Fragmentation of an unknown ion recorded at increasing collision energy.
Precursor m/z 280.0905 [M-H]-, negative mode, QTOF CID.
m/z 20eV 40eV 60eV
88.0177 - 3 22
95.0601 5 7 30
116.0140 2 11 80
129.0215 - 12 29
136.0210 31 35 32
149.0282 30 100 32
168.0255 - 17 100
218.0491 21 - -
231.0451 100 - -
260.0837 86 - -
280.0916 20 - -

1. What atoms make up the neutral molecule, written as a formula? C13H13F2N3O2
2. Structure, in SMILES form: c1(F)ccc(NC(=O)COc2cnn(CC)c2)c(F)c1
